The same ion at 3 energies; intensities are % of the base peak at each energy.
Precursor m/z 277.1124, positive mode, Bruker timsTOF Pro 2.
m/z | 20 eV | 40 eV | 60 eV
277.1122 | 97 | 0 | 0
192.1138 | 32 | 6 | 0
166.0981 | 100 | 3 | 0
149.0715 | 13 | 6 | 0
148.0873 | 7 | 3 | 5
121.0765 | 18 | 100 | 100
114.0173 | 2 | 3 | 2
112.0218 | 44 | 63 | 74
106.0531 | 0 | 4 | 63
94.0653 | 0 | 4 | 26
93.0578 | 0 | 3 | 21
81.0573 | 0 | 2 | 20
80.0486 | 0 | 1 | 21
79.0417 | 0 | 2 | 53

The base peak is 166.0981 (C8H12N3O+) when the collision energy is low and 121.0765 (C7H9N2+) when it is high.
Ion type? [M+H]+. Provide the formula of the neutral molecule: C13H16N4OS. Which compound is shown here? 4-(dimethylamino)-N-[(1S)-1-(1,3-thiazol-2-yl)ethyl]pyridine-2-carboxamide. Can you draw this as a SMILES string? CC(NC(=O)c1cc(N(C)C)ccn1)c1nccs1.
